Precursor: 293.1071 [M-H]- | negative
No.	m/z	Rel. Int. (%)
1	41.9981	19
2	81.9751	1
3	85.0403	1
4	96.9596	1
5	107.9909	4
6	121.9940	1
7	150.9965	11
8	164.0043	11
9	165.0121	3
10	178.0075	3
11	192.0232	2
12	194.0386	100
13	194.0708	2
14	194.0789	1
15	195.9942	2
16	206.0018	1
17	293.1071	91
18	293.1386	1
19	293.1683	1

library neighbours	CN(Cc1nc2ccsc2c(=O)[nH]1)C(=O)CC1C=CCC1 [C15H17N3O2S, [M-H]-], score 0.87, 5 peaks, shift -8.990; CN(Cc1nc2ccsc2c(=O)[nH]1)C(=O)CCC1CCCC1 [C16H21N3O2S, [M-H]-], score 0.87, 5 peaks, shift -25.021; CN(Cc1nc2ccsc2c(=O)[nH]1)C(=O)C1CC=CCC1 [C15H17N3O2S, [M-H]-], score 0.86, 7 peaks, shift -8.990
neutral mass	294.1150
formula	C13H18N4O2S
diagnostic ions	41.9981 = cyanate
rdbe	7
smiles	CCCC(N)C(=O)N(C)Cc1nc(=O)c2sccc2[nH]1
name	2-amino-N-methyl-N-({4-oxo-3H,4H-thieno[3,2-d]pyrimidin-2-yl}methyl)pentanamide
instrument	Orbitrap ID-X
collision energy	NCE 20/45/60 merged
